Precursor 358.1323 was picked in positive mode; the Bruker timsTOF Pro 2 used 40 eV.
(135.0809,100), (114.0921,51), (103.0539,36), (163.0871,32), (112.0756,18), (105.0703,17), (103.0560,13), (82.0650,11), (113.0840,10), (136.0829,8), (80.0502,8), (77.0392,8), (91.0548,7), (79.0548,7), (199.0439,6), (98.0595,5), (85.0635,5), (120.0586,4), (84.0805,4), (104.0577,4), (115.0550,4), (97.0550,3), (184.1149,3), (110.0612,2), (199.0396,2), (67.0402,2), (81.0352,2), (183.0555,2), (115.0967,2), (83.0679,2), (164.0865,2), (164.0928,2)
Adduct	[M+H]+
Formula	C16H23NO6S
Precursor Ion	C16H24NO6S+
Diagnostic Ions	91.0548 = benzyl/tropylium; 77.0392 = phenyl
Groups	carboxylic acid; methoxy; sulfonamide; benzene ring; pyrrolidine
Smiles	COCCc1ccc(S(=O)(=O)N2CCCC2(COC)C(=O)O)cc1
